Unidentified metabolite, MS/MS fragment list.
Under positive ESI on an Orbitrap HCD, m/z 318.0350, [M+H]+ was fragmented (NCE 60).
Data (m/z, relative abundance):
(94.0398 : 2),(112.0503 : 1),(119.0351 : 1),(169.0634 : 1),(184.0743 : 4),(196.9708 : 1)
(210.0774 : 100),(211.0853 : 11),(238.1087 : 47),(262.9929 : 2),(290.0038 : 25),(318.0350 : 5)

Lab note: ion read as [M+H]+, so M = 318.0350 - 1.0073 = 317.0277 Da.
Elemental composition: C13H12BrN5, +0.4 ppm, RDBE 10.
What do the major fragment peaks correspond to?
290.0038 C11H9BrN5+, loss of ethylene (C2H4)
238.1087 C13H12N5+, loss of hydrogen bromide (BrH)
211.0853 C11H9N5+, loss of C2H4Br
210.0774 C11H8N5+, loss of C2H5Br
These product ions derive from CCn1cnc2c(Nc3cccc(Br)c3)ncnc21, molecular formula C13H12BrN5.
